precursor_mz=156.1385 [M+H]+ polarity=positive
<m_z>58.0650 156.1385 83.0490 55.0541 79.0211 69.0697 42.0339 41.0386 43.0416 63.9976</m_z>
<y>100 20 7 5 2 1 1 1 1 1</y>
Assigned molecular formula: C9H17NO. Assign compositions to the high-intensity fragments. 83.0490 C5H7O+; 58.0650 C3H8N+; 55.0541 C4H7+. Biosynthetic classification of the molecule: Alkaloids > Lysine alkaloids > Piperidine alkaloids. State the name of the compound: Triacetonamine. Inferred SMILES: CC1(C)CC(=O)CC(C)(C)N1. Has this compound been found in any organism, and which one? Caroxylon tetrandrum, Agelas oroides. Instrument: Orbitrap ID-X. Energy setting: merged NCE 20/30/60.
